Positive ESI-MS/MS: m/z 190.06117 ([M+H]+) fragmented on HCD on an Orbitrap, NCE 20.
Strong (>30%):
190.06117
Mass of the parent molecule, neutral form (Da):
189.0538
Formula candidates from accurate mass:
C9H7N3O2 (+0.4 ppm), C6H11ClF3N (+3.6 ppm), C4H10F3N3S (-4.5 ppm)
Proposed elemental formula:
C9H7N3O2
